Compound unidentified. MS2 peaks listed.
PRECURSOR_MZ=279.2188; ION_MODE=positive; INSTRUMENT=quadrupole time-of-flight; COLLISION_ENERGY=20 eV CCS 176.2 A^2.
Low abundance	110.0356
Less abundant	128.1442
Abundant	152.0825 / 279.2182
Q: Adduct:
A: [M+H]+
Q: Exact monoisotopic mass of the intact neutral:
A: 278.2107
Q: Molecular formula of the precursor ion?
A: C15H27N4O+
Q: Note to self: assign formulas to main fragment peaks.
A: 152.0825 C7H10N3O+, 128.1442 C8H18N+, 110.0356 C4H4N3O+
Q: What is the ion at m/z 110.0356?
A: C4H4N3O+
Q: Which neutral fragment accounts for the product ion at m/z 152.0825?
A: C8H17N
Q: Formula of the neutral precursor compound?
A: C15H26N4O
Q: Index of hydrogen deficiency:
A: 5
Q: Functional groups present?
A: urea, piperidine, pyrazole
Q: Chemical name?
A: 2-(propan-2-yl)-N-(1-propyl-1H-pyrazol-4-yl)piperidine-1-carboxamide
Q: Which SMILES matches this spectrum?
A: CCCn1cc(NC(=O)N2CCCCC2C(C)C)cn1
